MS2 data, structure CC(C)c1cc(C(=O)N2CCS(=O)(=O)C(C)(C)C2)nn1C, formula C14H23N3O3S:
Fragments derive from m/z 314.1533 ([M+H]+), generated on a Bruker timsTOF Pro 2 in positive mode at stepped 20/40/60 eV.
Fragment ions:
314.1541	12	C14H24N3O3S+
151.0875	100	C8H11N2O+
136.0638	7	C7H8N2O+
108.0689	7	C6H8N2+
Collision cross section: 174.5
